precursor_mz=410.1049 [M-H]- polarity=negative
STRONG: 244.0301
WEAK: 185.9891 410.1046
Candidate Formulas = C19H23Cl2N3O3 (+1.3 ppm), C18H23ClN3O4P (+1.7 ppm), C9H21Cl2F2N9O3 (+2.3 ppm), C14H25N3O7S2 (-3.0 ppm), C17H22Cl2F3N3O (+7.2 ppm); 186 CHNOPSFCl formulas within 10 ppm
Formula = C19H23Cl2N3O3
Fragments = 244.0301 C11H12Cl2NO-, 185.9891 C8H6Cl2N-
Smiles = O=C(NC1CCN(C2CC2)C1=O)C(c1cc(Cl)cc(Cl)c1)N1CCOCC1
Instrument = Bruker timsTOF Pro 2
Collision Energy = stepped 20/40/60 eV
Ccs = 200.2
